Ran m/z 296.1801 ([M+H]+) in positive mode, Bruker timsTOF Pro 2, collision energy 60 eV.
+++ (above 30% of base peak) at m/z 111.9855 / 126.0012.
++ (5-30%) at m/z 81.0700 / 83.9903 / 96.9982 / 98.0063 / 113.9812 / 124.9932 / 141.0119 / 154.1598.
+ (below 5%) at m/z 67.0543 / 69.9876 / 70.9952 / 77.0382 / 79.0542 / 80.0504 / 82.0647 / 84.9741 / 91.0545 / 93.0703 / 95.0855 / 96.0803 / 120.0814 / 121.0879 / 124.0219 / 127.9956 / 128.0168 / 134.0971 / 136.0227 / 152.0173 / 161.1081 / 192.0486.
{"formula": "C15H25N3OS", "smiles": "CC(C)CCC1CCCCN1C(=O)c1csc(CN)n1"}
